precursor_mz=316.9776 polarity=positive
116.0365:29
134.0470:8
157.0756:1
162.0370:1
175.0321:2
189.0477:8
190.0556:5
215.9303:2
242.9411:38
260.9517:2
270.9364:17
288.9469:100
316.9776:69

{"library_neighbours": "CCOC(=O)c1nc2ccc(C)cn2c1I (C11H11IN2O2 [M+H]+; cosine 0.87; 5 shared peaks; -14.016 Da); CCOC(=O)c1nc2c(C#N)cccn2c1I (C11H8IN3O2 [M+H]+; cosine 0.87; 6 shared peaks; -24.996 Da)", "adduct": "[M+H]+", "formula": "C10H9IN2O2", "neutral_losses": "C2H4 (ethylene) to 288.9469; C2H6O (ethanol) to 270.9364", "smiles": "CCOC(=O)c1cccn2c(I)cnc12", "instrument": "Orbitrap ID-X", "collision_energy": "stepped or merged NCE 20/30/60"}
